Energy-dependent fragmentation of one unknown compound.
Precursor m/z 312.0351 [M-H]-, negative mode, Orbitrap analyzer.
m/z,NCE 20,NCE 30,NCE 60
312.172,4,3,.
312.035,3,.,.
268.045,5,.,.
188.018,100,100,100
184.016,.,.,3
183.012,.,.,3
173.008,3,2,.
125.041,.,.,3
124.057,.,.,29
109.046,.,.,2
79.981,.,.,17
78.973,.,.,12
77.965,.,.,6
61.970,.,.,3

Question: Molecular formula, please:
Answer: C13H12FNO5S
Question: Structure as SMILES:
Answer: Cc1cc(F)ccc1S(=O)(=O)NCc1ccc(C(=O)O)o1
